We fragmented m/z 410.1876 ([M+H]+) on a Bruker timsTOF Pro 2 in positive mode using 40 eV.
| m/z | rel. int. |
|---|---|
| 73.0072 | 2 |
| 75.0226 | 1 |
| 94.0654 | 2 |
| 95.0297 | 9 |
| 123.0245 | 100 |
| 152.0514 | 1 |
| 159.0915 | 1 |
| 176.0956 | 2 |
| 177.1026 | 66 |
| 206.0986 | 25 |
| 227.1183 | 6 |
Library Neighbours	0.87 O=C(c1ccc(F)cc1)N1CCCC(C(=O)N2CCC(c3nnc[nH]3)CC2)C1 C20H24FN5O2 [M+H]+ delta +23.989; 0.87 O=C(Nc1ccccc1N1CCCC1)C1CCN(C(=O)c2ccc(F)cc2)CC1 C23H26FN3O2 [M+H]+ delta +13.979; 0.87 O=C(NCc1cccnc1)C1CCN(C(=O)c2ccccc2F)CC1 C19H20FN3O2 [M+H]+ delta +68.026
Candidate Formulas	C23H24FN3O3 (+0.4 ppm), C15H28FN5O5S (+2.0 ppm), C22H29ClFNO3 (-4.1 ppm), C18H27N5O4S (+4.8 ppm), C22H32ClNO2S (-9.5 ppm); 110 CHNOPSFCl formulas within 10 ppm
Formula	C23H24FN3O3
Fragments	227.1183 C14H15N2O+; 206.0986 C12H13FNO+; 177.1026 C10H13N2O+; 123.0245 C7H4FO+; 95.0297 C6H4F+
Smiles	C1CC(=O)N(c2ccc(NC(=O)C3CCN(C(=O)c4ccc(F)cc4)CC3)cc2)C1
